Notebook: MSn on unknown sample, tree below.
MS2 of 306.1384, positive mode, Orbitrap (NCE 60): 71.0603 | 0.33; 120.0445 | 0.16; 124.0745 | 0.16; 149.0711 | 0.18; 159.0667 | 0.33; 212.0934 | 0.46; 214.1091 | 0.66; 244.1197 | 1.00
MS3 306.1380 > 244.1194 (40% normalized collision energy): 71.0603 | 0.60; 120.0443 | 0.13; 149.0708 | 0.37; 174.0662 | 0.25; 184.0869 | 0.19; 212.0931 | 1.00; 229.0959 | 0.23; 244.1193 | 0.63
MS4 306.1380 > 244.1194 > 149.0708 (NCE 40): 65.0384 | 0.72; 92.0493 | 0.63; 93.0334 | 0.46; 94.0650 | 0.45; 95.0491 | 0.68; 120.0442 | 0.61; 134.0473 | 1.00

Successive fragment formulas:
C14H20N5OS+ -(C2H6S)-> C12H14N5O+
1. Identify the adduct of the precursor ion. [M+H]+
2. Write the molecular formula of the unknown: C14H19N5OS
3. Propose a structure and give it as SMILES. CCSC(C)c1nc(N)nc(Nc2ccccc2OC)n1
4. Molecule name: 6-[1-(ethylsulfanyl)ethyl]-N-(2-methoxyphenyl)-1,3,5-triazine-2,4-diamine
